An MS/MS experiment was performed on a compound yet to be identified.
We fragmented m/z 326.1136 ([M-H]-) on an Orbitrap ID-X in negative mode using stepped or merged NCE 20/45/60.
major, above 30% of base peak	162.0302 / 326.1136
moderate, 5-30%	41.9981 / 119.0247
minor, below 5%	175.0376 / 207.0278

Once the [M-H]- adduct is accounted for, M = 326.1136 + 1.0073 = 327.1209 Da.
There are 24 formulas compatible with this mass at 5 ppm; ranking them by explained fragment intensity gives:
C11H18N7O3P 0.0 ppm, 100%
C12H18ClN7O2 -0.5 ppm, 100%
C17H17N3O4 -3.1 ppm, 100%
Equal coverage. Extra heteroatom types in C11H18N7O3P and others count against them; C17H17N3O4 stands (-3.1 ppm, RDBE 11).
Peak-by-peak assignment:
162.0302 C7H4N3O2-, loss of C10H12O2
41.9981 CNO-, loss of C16H16N2O3; cyanate
Substructure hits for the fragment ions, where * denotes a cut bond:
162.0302 *n1c(=O)[nH]c2cccnc2c1=O
Conclusion: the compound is c1cnc2c(=O)n(CCc3ccc(OC)c(OC)c3)c(=O)[nH]c2c1, formula C17H17N3O4.
